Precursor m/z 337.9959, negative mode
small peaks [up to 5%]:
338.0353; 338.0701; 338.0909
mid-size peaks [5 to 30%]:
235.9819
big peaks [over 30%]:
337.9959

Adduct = [M-H]-
Formula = C13H14BrN3OS
Precursor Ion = C13H13BrN3OS-
Groups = thioether; benzene ring; aryl bromide
Smiles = CCC1SC(NN=C(C)c2ccc(Br)cc2)=NC1=O
Instrument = Orbitrap ID-X
Collision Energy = NCE 20%
